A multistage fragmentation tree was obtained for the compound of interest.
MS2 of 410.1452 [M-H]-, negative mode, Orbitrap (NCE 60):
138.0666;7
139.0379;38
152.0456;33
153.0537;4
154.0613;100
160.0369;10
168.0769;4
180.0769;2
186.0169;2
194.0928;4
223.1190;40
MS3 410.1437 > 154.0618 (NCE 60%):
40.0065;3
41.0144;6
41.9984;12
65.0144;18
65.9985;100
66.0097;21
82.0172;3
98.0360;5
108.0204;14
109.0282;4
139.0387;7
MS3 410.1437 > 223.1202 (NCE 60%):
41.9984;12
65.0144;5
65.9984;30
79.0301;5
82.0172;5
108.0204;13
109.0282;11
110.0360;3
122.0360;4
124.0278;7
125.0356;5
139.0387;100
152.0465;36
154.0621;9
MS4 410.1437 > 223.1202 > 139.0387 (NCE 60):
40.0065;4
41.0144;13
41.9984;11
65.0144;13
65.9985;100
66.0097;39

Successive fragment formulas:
C18H19F3N5O3- -(C12H11F3N2O)-> C6H8N3O2-
C18H19F3N5O3- -(C8H4F3NO)-> C10H15N4O2- -(C5H10N)-> C5H5N3O2-
Neutral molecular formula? C18H20F3N5O3. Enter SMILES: COc1cc(N2CCN(C(=O)Nc3cccc(C(F)(F)F)c3)CC2)nc(OC)n1.
